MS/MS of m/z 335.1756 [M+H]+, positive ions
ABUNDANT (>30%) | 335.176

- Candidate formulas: C12H24FN6O2P (+0.3 ppm), C21H22N2O2 (+0.6 ppm), C8H21F3N8O3 (-1.6 ppm), C9H25F2N6O3P (-3.2 ppm); 21 CHNOPSFCl formulas within 5 ppm
- Anyone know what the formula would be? C21H22N2O2
- MS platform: Orbitrap ID-X
- CE: NCE 20%
